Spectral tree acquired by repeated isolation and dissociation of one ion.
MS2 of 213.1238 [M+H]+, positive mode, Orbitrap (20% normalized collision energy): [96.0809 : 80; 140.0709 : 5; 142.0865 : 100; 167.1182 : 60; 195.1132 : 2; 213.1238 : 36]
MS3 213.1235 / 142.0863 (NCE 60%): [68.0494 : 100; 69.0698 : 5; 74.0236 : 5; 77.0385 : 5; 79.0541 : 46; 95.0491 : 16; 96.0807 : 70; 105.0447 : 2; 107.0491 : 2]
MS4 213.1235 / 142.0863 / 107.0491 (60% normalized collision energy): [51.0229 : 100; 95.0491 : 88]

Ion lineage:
C10H17N2O3+, minus C3H5NO gives C7H12NO2+, minus H5NO gives C7H7O+
From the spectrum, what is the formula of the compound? C10H16N2O3. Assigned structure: C(C)NC(=O)N1C2CCC(C2)C1C(=O)O.
